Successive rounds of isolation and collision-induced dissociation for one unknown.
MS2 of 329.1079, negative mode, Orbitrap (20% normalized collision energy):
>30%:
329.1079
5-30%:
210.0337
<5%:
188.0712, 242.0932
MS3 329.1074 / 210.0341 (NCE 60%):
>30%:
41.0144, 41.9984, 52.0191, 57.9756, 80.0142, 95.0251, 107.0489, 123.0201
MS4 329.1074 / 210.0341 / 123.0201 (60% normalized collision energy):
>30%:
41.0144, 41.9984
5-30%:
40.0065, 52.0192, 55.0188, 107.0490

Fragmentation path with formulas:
C16H17N4O2S-, minus C8H9N gives C8H8N3O2S-, minus C3H5NS gives C5H3N2O2-
Give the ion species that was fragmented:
[M-H]-
Identify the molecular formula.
C16H18N4O2S
Structure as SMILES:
CCc1nnc(NC(=O)C2CC(=O)N(c3cccc(C)c3)C2)s1
